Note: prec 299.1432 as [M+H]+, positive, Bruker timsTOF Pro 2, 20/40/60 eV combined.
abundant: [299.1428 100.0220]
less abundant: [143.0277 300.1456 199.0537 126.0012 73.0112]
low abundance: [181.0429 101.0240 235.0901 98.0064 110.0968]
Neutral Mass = 298.1351
Fragments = 199.0537 C8H11N2O2S+, 143.0277 C5H7N2OS+, 100.0220 C4H6NS+
Formula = C14H22N2O3S
Groups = amide, alcohol, thiazole
Smiles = CCOC1CC(CO)(NC(=O)c2scnc2C)C1(C)C
